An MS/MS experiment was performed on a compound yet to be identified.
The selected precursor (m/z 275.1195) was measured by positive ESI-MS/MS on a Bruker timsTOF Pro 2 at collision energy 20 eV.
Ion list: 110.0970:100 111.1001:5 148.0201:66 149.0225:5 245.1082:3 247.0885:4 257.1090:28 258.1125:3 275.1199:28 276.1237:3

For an [M+H]+ ion, the uncharged species has mass 275.1195 - 1.0073 = 274.1122 Da.
Formula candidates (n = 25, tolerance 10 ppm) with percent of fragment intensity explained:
C8H15FN8S -0.8 ppm, 48%
C15H15FN2O2 +1.7 ppm, 93%
C10H16ClFN6 +4.8 ppm, 78%
C18H14N2O +5.9 ppm, 61%
C10H15F5N2O +6.5 ppm, 61%
Unlike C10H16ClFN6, C15H15FN2O2 can explain m/z 257.1090, namely as C15H14FN2O+.
C15H15FN2O2 accounts for the largest share of fragment intensity and is selected (+1.7 ppm, RDBE 9).
Formulas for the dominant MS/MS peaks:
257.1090 C15H14FN2O+, loss of water (H2O)
247.0885 C13H12FN2O2+, loss of ethylene (C2H4)
245.1082 C14H14FN2O+, loss of formaldehyde (CH2O)
148.0201 C8H3FNO+, loss of C7H13NO
110.0970 C7H12N+, loss of C8H4FNO2
Hence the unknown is N#Cc1cc(C(=O)N2CCCC3OCCC32)ccc1F, corresponding to C15H15FN2O2.
